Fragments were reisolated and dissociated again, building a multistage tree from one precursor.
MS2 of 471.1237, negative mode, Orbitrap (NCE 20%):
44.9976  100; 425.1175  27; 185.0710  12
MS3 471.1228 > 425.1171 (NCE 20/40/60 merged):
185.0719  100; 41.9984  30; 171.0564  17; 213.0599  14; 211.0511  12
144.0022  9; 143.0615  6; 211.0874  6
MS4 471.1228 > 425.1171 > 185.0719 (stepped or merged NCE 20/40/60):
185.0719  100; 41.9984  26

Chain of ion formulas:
C23H21ClFN4O4- -(CH2O2)-> C22H19ClFN4O2- -(C11H10ClFN2O)-> C11H9N2O-
Question: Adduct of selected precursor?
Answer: [M+HCOO]-
Question: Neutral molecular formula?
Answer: C22H20ClFN4O2
Question: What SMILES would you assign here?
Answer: c1cc(F)c(Cl)cc1N1CCN(C(=O)Cn2cnc(-c3ccccc3)cc2=O)CC1
